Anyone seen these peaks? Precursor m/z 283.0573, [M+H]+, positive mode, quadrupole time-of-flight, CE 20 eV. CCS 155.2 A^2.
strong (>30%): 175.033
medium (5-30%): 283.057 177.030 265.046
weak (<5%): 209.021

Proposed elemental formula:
C12H14N2O2S2
Connectivity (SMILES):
OCC(O)CSCc1csc(-c2ccccn2)n1
